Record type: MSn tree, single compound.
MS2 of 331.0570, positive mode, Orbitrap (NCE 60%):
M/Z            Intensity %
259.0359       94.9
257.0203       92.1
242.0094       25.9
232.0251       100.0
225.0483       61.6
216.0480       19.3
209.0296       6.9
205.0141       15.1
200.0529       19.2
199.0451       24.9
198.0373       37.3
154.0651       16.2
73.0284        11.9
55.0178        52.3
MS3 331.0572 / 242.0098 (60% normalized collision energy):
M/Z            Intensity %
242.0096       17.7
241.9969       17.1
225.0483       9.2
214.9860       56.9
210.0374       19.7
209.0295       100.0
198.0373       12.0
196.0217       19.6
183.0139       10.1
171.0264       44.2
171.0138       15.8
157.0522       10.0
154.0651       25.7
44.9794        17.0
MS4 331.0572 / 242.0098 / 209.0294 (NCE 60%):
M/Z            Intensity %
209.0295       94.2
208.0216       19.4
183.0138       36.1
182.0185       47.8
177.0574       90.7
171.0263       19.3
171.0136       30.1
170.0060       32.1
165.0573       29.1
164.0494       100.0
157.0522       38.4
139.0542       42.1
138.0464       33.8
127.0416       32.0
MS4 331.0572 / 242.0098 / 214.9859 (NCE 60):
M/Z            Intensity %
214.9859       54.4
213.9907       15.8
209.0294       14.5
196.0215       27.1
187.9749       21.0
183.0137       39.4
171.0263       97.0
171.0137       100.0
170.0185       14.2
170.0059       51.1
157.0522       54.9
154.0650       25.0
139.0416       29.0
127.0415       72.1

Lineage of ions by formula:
C16H15N2O2S2+, minus C3H7NO2 gives C13H8NS2+, minus HS gives C13H7NS+
C16H15N2O2S2+, minus C3H7NO2 gives C13H8NS2+, minus C2H3 gives C11H5NS2+
Question: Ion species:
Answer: [M+H]+
Question: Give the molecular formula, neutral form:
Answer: C16H14N2O2S2
Question: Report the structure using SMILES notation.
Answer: Cc1ccc(-c2csc3ncnc(SCCC(=O)O)c23)cc1
Question: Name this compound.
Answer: TTP 22
